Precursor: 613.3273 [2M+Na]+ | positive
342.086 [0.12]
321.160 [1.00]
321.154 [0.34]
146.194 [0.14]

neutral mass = 295.1685
formula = C18H21N3O
instrument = Bruker timsTOF Pro 2
collision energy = 60 eV
ccs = 257.1
